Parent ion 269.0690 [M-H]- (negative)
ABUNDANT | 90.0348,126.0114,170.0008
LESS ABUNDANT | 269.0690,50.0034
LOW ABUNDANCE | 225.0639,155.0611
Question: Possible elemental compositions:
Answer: C10H17ClF2N2S (-2.3 ppm), C12H15ClN2O3 (-3.1 ppm), C12H18Cl2F2 (+3.4 ppm), C9H15FO8 (+4.4 ppm); 14 CHNOPSFCl formulas within 5 ppm
Question: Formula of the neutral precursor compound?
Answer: C12H15ClN2O3
Question: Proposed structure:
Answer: CC(C)(C)NC(=O)Nc1cc(C(=O)O)ccc1Cl
Question: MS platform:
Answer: Orbitrap ID-X, MSn scans merged into one pseudo-MS2
Question: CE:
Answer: NCE 15/20/40/60 merged
